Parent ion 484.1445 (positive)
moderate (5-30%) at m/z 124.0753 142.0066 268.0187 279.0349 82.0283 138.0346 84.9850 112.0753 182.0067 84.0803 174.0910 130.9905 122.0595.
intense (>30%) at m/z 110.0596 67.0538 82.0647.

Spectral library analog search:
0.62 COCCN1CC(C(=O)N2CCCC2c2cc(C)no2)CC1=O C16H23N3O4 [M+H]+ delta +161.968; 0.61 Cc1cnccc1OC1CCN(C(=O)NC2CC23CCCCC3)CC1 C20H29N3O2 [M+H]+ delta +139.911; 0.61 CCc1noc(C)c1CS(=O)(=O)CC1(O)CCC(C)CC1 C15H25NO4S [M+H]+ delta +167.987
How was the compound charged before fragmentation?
[M+H]+
Candidate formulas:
C23H22FN5O4S (-0.9 ppm), C19H31Cl2N3O5S (+2.2 ppm), C16H28F3NO10S (-2.9 ppm), C16H27FN5O7PS (+4.0 ppm), C20H23ClF5N3O3 (+5.0 ppm); 172 CHNOPSFCl formulas within 5 ppm
Neutral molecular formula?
C23H22FN5O4S
Structure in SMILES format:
COc1ccc(NC(=O)C2CCN(C(=O)c3nnc(C(=O)Nc4ccc(F)cc4)s3)CC2)cc1
Annotated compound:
1-{5-[(4-FLUOROPHENYL)CARBAMOYL]-1,3,4-THIADIAZOLE-2-CARBONYL}-N-(4-METHOXYPHENYL)PIPERIDINE-4-CARBOXAMIDE
Instrument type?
Orbitrap ID-X
Which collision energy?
NCE 60%
